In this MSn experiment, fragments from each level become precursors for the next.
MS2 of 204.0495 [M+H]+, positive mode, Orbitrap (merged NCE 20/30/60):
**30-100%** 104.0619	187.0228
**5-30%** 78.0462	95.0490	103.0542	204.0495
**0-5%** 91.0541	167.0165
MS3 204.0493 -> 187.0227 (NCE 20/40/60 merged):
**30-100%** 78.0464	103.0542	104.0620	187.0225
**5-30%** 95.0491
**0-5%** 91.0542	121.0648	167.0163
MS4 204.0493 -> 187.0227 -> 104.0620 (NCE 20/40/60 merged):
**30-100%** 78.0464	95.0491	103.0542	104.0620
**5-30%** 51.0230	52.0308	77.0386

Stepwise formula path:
C8H11FNO2S+ -(H3N)-> C8H8FO2S+ -(FO2S)-> C8H8+
- Top-ranked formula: C8H10FNO2S
- Compound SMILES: NCCc1ccc(S(=O)(=O)F)cc1
